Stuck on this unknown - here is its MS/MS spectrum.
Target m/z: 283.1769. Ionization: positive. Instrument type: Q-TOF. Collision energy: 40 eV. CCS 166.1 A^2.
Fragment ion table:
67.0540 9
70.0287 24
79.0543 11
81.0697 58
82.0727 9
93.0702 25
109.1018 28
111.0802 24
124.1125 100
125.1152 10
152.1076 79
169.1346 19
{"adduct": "[M+H]+", "formula": "C13H22N4O3", "smiles": "COCc1noc(C(C)NC2CCCCC2C(N)=O)n1"}
